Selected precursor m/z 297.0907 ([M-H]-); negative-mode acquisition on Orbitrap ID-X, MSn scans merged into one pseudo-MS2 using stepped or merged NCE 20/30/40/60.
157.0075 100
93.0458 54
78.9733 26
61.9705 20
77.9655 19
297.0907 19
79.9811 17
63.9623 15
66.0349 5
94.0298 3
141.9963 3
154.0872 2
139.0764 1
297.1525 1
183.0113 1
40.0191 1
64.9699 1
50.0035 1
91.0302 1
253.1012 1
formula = C13H18N2O4S
smiles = O=C(O)C1CCC(CNS(=O)(=O)c2cccnc2)CC1
